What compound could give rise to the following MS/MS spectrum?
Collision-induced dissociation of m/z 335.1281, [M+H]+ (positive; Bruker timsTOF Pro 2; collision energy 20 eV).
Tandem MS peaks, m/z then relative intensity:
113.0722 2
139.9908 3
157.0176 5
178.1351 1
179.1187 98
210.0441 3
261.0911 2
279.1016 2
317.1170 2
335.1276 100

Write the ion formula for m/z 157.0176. C6H6ClN2O+
Which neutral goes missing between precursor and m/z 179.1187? C6H5ClN2O
Molecular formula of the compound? C16H19ClN4O2
RDB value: 9
Resolved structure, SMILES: CCc1nnc(CC2CCC(NC(=O)c3ncccc3Cl)C2)o1
